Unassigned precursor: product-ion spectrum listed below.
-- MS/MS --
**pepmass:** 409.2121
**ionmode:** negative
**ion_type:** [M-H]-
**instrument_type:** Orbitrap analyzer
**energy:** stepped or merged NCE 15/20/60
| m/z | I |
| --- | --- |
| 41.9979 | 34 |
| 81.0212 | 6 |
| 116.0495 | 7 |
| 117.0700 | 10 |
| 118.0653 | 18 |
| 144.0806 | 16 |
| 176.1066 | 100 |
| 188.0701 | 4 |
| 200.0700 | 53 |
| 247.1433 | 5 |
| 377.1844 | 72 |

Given [M-H]-, one obtains M = 409.2121 + 1.0073 = 410.2194 Da.
Formula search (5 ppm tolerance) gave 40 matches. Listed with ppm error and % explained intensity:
C18H31N6O3P -0.4 ppm, 78%
C22H32F2N2OS -2.4 ppm, 81%
C24H30N2O4 -2.9 ppm, 100%
C20H26N8O2 +3.7 ppm, 78%
C17H30N8O2S -4.6 ppm, 100%
Rather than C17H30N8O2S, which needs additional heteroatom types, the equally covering C24H30N2O4 is selected (-2.9 ppm, RDBE 11).
Fragment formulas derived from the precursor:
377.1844 C23H25N2O3-, loss of methanol (CH4O)
200.0700 C12H10NO2-, loss of C12H19NO2
176.1066 C11H14NO-, loss of C13H15NO3
144.0806 C10H10N-, loss of C14H19NO4
118.0653 C8H8N-, loss of C16H21NO4
117.0700 C9H9-, loss of C15H20N2O4
41.9979 CNO-, loss of C23H29NO3; cyanate
Structure: COC(=O)C(Cc1ccccc1)NC(=O)CCNC(=O)c1ccc(C(C)(C)C)cc1 (C24H30N2O4).
